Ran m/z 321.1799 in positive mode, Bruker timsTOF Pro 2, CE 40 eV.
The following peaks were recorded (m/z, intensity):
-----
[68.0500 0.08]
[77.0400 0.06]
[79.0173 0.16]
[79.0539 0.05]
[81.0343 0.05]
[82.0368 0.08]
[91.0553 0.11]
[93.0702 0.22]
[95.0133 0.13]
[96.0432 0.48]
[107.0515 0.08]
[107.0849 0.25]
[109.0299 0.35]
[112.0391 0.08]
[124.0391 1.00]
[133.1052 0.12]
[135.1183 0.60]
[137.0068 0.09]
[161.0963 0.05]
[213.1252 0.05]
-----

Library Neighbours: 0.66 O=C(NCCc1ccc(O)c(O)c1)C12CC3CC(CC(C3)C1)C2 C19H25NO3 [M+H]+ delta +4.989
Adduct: [M+H]+
Formula: C17H24N2O4
Fragments: 135.1183 C10H15+, 124.0391 C6H6NO2+, 96.0432 C5H6NO+
Rdbe: 7
Groups: amide, alcohol, furan
Smiles: NC(=O)c1ccc(CNC(=O)C2CC(O)(C3CCCCC3)C2)o1
